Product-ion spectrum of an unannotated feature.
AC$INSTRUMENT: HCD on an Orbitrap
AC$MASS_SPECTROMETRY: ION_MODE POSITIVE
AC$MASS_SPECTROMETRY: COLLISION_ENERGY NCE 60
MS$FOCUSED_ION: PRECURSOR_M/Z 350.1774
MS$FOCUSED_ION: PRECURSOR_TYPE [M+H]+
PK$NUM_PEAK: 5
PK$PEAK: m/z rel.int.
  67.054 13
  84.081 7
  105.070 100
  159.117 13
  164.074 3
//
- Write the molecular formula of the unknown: C19H27NO3S
- Molecular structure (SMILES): Cc1cccc(C2(C(=O)N3CCCC(S(C)(=O)=O)C3)CCCC2)c1
